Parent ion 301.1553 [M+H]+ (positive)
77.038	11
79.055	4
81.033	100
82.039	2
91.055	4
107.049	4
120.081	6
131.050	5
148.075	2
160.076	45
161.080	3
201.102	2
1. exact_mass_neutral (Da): 300.1474
2. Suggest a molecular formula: C17H20N2O3
3. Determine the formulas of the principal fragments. 160.076 C10H10NO+; 81.033 C5H5O+; 77.038 C6H5+
4. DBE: 9
5. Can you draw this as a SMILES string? O=C(Cc1ccccc1O)N1CCN(Cc2ccco2)CC1
6. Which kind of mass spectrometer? Bruker timsTOF Pro 2
7. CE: 60 eV
8. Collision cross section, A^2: 168.2
